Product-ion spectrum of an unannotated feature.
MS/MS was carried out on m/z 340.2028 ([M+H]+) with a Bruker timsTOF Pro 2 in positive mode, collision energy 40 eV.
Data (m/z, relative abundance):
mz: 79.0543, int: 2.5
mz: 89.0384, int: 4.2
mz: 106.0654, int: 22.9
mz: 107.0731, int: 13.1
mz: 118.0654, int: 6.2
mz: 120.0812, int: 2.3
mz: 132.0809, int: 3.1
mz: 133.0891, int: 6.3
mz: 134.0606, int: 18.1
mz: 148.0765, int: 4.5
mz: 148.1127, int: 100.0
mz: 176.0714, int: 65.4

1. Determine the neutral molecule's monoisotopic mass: 339.1947
2. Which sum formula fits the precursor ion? C20H26N3O2+
3. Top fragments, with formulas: 176.0714 C10H10NO2+; 148.1127 C10H14N+; 134.0606 C8H8NO+; 107.0731 C7H9N+; 106.0654 C7H8N+
4. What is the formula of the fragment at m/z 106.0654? C7H8N+
5. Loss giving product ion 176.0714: C10H16N2
6. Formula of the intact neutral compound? C20H25N3O2
7. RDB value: 10
8. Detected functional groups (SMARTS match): amide; benzene ring; pyridine
9. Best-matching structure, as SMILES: CC(=O)NCc1ccc(C(=O)NC(c2ncccc2C)C(C)C)cc1
